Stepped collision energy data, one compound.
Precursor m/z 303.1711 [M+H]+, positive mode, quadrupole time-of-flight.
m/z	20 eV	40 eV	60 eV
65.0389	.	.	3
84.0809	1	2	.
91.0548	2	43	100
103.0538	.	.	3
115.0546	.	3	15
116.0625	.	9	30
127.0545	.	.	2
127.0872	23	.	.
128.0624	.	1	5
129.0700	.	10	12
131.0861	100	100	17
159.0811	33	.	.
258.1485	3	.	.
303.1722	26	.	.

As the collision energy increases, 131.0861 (C10H11+) gives way to 91.0548 (C7H7+) as the dominant ion.
Determine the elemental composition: C17H22N2O3
Tentative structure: Cc1ccccc1C1(C(=O)N2CCCC(O)(C(N)=O)C2)CC1
